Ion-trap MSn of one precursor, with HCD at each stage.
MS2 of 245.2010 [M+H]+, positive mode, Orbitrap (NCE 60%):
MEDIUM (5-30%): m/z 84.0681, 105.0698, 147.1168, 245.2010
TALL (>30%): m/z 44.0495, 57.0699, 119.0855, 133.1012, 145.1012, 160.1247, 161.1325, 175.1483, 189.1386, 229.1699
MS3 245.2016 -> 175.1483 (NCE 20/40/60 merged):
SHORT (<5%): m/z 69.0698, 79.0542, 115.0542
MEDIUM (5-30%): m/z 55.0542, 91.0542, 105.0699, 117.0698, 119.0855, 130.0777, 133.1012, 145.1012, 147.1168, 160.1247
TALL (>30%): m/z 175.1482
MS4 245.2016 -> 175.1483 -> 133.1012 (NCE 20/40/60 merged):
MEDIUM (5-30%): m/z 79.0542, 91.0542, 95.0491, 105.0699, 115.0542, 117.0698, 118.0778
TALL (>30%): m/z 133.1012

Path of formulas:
C16H25N2+ -(C3H6N2)-> C13H19+ -(C3H6)-> C10H13+
Elemental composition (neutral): C16H24N2. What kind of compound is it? Phenylpropanes. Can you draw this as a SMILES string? Cc1cc(C(C)(C)C)cc(C)c1CC1=NCCN1. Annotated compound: xylometazoline.
